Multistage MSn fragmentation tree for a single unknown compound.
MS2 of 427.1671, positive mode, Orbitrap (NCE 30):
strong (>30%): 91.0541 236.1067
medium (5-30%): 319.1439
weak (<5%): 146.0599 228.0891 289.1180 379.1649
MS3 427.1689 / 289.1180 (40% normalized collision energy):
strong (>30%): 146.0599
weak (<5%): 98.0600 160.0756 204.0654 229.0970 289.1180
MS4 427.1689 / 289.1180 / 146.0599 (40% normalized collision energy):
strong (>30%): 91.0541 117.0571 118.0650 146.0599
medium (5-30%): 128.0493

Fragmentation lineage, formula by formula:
C23H27N2O4S+, minus C8H10S gives C15H17N2O4+, minus C6H9NO3 gives C9H8NO+
Q: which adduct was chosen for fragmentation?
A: [M+H]+
Q: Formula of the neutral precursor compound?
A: C23H26N2O4S
Q: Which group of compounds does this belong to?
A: Organic acids and derivatives > Carboxylic acids and derivatives > Amino acids, peptides, and analogues
Q: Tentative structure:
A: COC(=O)C(CCSC)NC(=O)Cn1ccc2cc(OCc3ccccc3)ccc21
